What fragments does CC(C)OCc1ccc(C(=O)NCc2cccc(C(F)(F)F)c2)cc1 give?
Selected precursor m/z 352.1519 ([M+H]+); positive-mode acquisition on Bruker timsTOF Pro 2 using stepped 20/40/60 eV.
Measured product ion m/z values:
strong (>30%): 159.0420 352.1527
medium (5-30%): 109.0449 121.0287 177.0913 296.0897
CCS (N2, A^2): 191.8
